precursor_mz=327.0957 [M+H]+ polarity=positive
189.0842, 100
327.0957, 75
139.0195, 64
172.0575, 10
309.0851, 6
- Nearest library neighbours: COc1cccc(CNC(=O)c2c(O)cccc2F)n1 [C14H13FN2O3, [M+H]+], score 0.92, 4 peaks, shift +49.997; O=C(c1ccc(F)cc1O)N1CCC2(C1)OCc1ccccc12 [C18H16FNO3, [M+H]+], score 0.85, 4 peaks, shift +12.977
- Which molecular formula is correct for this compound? C15H13F3N2O3
- Determine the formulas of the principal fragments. 309.0851 C15H12F3N2O2+, 139.0195 C7H4FO2+
- Neutral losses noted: H2O (water) to 309.0851
- Name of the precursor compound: N-{[6-(2,2-difluoroethoxy)pyridin-2-yl]methyl}-2-fluoro-4-hydroxybenzamide
- Structure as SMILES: O=C(NCc1cccc(OCC(F)F)n1)c1ccc(O)cc1F
- Instrument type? Bruker timsTOF Pro 2
- Which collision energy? 20 eV
- Collision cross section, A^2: 170.0
